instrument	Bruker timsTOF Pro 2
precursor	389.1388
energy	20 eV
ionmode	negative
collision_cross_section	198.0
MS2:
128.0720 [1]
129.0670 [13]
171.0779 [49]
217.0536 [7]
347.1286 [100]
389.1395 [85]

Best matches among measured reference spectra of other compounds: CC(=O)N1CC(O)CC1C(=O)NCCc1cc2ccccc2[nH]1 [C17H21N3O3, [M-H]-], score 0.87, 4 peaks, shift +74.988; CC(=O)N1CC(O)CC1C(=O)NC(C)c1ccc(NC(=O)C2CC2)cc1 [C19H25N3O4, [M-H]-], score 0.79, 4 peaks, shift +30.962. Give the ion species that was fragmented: [M-H]-. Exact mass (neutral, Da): 390.1459. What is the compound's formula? C19H23ClN4O3. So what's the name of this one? (2S,4R)-1-acetyl-N-{1-[1-(4-chlorophenyl)-5-methyl-1H-pyrazol-4-yl]ethyl}-4-hydroxypyrrolidine-2-carboxamide. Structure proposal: CC(=O)N1CC(O)CC1C(=O)NC(C)c1cnn(-c2ccc(Cl)cc2)c1C.
